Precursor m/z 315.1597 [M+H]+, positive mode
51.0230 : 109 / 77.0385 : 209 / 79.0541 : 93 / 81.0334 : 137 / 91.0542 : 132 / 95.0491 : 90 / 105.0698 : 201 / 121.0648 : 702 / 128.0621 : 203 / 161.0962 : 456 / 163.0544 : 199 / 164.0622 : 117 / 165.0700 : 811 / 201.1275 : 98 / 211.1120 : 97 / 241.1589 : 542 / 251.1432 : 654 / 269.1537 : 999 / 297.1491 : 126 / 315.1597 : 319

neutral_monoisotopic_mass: 314.1518. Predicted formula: C19H22O4. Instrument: Orbitrap ID-X, MSn scans merged into one pseudo-MS2. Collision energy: merged NCE 20/30/40/60.
